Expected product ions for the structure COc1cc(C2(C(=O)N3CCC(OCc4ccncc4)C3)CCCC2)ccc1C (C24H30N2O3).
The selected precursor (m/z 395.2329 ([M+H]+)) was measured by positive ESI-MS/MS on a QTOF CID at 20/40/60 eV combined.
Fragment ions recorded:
105.070=0.04 = C8H9+
135.081=0.66 = C9H11O+
179.119=0.09 = C10H15N2O+
189.128=1.00 = C13H17O+
395.233=0.69 = C24H31N2O3+
CCS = 189.8
